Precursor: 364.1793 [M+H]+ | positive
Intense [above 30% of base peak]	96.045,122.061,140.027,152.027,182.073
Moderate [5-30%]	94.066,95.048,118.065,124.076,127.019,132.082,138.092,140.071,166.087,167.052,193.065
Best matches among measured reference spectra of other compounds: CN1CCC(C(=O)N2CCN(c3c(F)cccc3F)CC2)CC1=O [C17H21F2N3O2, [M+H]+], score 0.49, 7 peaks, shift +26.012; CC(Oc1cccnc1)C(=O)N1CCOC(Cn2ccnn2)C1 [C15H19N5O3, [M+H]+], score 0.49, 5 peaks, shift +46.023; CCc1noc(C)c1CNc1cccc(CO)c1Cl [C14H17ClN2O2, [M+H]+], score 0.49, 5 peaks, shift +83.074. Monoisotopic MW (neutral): 363.1714. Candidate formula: C19H26ClN3O2. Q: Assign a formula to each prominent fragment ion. 182.073 C10H13ClN+, 166.087 C9H12NO2+, 152.027 C8H7ClN+, 140.071 C7H10NO2+, 140.027 C7H7ClN+, 124.076 C7H10NO+, 122.061 C7H8NO+, 96.045 C5H6NO+. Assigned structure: CC1(C)CN(c2ccc(Cl)cc2)CCN1C(=O)CC1CCC(=O)NC1. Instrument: Bruker timsTOF Pro 2. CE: 60 eV. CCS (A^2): 181.4.
